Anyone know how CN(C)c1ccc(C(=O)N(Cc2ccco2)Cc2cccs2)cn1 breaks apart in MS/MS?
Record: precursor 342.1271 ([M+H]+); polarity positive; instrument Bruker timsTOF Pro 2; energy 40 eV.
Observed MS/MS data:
97.0109 22 C5H5S+
122.0845 80 C7H10N2+
135.0559 23 C7H7N2O+
149.0717 100 C8H9N2O+
151.0874 31 C8H11N2O+
176.0826 33 C9H10N3O+
216.1139 23 C12H14N3O+
260.0860 21 C13H14N3OS+
Collision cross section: 183.4
